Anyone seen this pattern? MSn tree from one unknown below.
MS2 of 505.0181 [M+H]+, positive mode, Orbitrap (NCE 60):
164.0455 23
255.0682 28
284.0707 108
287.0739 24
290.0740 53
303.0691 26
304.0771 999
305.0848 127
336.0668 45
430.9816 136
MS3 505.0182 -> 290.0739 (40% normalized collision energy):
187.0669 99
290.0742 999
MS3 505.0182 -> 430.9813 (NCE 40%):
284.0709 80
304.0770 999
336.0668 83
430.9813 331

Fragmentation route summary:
C17H16F2IN4O4+ -(C3H6O2)-> C14H10F2IN4O2+
FORMULA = C17H15F2IN4O4
CLASS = Pyridopyrimidines / Pyrido2,3-dpyrimidines
SMILES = Cn1c(=O)c(F)c(Nc2ccc(I)cc2F)c2c(=O)n(CC(O)CO)cnc21
